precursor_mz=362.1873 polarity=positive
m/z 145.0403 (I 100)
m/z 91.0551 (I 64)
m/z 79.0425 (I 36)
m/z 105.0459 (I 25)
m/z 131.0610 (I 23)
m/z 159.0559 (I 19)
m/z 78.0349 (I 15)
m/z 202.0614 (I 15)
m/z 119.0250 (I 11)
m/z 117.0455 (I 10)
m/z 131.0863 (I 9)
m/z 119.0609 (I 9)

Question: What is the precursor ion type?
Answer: [M+H]+
Question: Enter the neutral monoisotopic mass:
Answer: 361.1790
Question: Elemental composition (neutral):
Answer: C22H23N3O2
Question: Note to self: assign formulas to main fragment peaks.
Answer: 145.0403 C8H5N2O+; 91.0551 C7H7+; 79.0425 C5H5N+
Question: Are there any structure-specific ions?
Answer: 91.0551 = benzyl/tropylium
Question: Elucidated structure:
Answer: Cc1onc(-c2cccnc2)c1C(=O)NCC1(Cc2ccccc2)CCC1
Question: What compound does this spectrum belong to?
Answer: N-[(1-benzylcyclobutyl)methyl]-5-methyl-3-(pyridin-3-yl)-1,2-oxazole-4-carboxamide
Question: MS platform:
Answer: Bruker timsTOF Pro 2
Question: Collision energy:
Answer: 60 eV
Question: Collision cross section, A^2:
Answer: 188.1
